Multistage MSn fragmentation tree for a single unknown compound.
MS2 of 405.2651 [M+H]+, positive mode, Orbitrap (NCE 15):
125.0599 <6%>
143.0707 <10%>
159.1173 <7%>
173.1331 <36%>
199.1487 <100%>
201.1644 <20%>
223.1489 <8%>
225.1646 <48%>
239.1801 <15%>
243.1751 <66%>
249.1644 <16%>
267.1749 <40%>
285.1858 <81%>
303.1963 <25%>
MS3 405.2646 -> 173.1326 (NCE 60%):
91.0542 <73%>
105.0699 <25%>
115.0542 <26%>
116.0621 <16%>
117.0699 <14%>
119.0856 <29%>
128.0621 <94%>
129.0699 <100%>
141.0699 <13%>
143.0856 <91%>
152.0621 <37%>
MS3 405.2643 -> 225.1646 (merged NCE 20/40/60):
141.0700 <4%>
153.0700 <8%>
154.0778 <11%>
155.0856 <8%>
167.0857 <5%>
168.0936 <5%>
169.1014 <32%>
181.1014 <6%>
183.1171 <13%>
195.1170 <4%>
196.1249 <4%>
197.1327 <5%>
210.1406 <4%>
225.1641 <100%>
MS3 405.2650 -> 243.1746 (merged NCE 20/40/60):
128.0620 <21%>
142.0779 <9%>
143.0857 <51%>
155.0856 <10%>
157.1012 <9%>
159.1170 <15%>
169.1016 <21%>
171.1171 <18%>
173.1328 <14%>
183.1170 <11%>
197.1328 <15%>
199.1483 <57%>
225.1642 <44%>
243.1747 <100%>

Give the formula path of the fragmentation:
C24H37O5+ -(C11H20O5)-> C13H17+
C24H37O5+ -(C7H16O5)-> C17H21+
C24H37O5+ -(C7H14O4)-> C17H23O+
Which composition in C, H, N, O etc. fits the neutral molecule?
C24H36O5
What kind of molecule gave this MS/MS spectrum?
Organoheterocyclic compounds > Lactones > Delta valerolactones
npclassifier:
Polyketides > Cyclic polyketides
Structure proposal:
CCC(C)C(=O)OC1CC(C)C=C2C=CC(C)C(CCC3CC(O)CC(=O)O3)C21
What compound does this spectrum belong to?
lovastatin
Reported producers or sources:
Aspergillus terreus, Monascus ruber and 3 more
